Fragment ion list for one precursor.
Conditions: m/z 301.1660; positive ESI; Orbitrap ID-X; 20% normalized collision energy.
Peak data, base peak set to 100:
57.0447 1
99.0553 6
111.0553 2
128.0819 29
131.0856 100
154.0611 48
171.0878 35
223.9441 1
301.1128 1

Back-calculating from [M+H]+, 301.1660 - 1.0073 yields a neutral mass of 300.1587 Da.
Searched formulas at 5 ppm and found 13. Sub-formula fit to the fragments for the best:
C16H20N4O2 +0.3 ppm, 100%
C11H21ClN8 +3.2 ppm, 46%
C13H21FN4O3 -3.5 ppm, 100%
Parsimony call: C16H20N4O2 (+0.3 ppm, RDBE 9) beats C13H21FN4O3, which covers the fragments equally but needs more heteroatom kinds.
Candidate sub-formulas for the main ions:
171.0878 C6H11N4O2+, loss of C10H10
154.0611 C6H8N3O2+, loss of C10H13N
131.0856 C10H11+, loss of C6H10N4O2
128.0819 C5H10N3O+, loss of C11H11NO
99.0553 C4H7N2O+, loss of C12H14N2O
Formula C16H20N4O2 - structure Cc1noc(CCNC(=O)NC2CCCc3ccccc32)n1.
